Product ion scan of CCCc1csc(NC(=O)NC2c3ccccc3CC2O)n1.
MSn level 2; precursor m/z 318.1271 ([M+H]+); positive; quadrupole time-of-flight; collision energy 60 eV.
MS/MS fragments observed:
>30% at m/z 114.025 / 143.064 / 140.005 / 169.044.
5-30% at m/z 105.070 / 133.065 / 79.054 / 77.039 / 103.054 / 70.995 / 101.017 / 91.054 / 115.055 / 116.054 / 72.003.
